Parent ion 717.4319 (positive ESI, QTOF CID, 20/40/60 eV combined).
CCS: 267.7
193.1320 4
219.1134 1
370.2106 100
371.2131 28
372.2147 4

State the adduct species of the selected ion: [2M+Na]+. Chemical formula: C19H29N3O3. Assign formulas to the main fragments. 370.2106 C19H29N3NaO3+, 193.1320 C9H18N2NaO+. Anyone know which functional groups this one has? amide; methoxy; urea; benzene ring; piperidine. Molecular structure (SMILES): COc1ccccc1CCNC(=O)NC(C)C(=O)N1CCCCC1C.
